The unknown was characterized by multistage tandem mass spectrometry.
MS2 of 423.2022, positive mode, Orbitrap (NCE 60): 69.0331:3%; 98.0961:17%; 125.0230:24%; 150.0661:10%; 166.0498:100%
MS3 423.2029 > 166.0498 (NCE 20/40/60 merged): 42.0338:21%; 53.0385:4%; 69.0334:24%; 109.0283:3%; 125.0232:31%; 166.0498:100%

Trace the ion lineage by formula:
C23H27N4O4+ -(C15H19N3O)-> C8H8NO3+
Adduct	[M+H]+
Formula	C23H26N4O4
Smiles	n1c(C)n(CC2CCN(C(=O)c3cn(C)c(=O)cc3OC)CC2)c(=O)c2ccccc12
